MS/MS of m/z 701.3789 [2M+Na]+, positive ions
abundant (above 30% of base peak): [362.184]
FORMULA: C20H25N3O2
FRAGMENTS: 362.184 C20H25N3NaO2+
RDBE: 10
INSTRUMENT: Bruker timsTOF Pro 2
COLLISION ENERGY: 60 eV
CCS: 267.7
